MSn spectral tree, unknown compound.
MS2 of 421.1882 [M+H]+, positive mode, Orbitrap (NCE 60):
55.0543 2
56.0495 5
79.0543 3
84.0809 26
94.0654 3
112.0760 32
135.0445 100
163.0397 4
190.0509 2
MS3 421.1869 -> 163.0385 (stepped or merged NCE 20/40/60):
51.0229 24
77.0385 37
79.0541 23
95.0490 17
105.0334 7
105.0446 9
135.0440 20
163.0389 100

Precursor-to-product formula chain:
C23H25N4O4+ -(C14H18N4O)-> C9H7O3+
Q: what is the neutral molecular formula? C23H24N4O4. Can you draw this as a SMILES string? Cc1ccccc1-c1noc(N2CCC(C(=O)NCc3ccc4c(c3)OCO4)CC2)n1. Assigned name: N-[(2H-1,3-BENZODIOXOL-5-YL)METHYL]-1-[3-(2-METHYLPHENYL)-1,2,4-OXADIAZOL-5-YL]PIPERIDINE-4-CARBOXAMIDE.
